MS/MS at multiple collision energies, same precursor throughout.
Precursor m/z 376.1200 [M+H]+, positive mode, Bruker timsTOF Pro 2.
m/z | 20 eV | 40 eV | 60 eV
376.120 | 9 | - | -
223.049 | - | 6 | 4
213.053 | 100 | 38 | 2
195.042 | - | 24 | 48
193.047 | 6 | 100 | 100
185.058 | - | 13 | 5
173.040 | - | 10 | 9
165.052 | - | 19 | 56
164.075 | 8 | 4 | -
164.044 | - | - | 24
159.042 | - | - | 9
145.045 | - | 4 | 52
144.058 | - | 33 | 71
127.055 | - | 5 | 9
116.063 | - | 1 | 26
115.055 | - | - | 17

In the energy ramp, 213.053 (C11H8F3O+) starts as the base peak and 193.047 (C11H7F2O+) ends as it.
formula	C17H20F3NO3S
smiles	C1(N(CC)C(=O)C2CC2c2ccccc2C(F)(F)F)CCS(=O)(=O)C1
